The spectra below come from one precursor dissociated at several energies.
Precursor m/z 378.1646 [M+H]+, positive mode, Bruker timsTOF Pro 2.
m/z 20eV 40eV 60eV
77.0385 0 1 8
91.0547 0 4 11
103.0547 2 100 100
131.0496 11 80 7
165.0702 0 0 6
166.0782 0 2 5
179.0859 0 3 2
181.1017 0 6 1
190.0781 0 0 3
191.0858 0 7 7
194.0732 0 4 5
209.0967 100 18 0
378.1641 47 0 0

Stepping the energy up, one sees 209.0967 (C15H13O+) lose its lead to 103.0547 (C8H7+).
Best-fit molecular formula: C22H23N3OS. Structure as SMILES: O=C(c1ccccc1CCc1ccccc1)N1CCN(c2nccs2)CC1.
